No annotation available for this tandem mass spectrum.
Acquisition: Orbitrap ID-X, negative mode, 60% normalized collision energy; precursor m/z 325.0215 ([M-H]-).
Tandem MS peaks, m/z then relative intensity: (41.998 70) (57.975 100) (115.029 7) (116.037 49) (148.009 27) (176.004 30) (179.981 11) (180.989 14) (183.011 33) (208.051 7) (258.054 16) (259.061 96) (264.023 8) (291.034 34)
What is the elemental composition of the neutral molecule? C15H10N4OS2. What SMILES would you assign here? c1ccc2c(=O)nc(SCc3cccc4nsnc34)[nH]c2c1.
